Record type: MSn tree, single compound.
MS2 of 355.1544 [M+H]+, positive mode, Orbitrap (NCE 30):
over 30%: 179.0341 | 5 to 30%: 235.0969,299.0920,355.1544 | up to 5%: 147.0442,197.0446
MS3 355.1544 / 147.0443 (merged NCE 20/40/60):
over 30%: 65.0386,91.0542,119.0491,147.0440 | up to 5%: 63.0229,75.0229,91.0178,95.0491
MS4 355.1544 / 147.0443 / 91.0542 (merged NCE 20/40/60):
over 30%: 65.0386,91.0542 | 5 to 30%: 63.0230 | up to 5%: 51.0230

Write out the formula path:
C21H23O5+, minus C12H16O3 gives C9H7O2+, minus C2O2 gives C7H7+
1. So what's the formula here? C21H22O5
2. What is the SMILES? COc1cc(O)c(CC=C(C)C)c2c1C(=O)CC(c1ccc(O)cc1)O2
3. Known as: Isoxanthohumol(Sophora)
